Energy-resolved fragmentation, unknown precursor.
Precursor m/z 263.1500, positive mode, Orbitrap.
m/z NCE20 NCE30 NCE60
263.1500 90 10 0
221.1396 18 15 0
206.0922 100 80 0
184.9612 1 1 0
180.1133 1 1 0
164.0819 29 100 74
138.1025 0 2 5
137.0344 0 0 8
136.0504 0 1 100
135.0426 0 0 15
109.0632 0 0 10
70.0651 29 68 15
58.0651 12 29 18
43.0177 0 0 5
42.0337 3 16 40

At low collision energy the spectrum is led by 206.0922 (C10H12N3O2+); at high energy, 136.0504 (C6H6N3O+) takes over.
Which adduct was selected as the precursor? [M+H]+. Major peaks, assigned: 221.1396 C11H17N4O+, 206.0922 C10H12N3O2+, 164.0819 C8H10N3O+, 136.0504 C6H6N3O+, 135.0426 C6H5N3O+, 109.0632 C5H7N3+, 70.0651 C4H8N+, 58.0651 C3H8N+. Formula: C13H18N4O2. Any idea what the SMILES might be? C1CC1NC(=O)Nc1ccc(N(CC)C(C)=O)nc1.
